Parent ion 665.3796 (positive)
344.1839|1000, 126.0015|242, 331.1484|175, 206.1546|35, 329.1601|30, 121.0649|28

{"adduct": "[2M+Na]+", "neutral_mass": "321.1940", "formula": "C18H27NO4", "smiles": "COc1ccc(OC)c(C(=O)NCC(C)(O)C2CCCCC2)c1", "instrument": "Bruker timsTOF Pro 2", "collision_energy": "60 eV", "ccs": "252.9"}
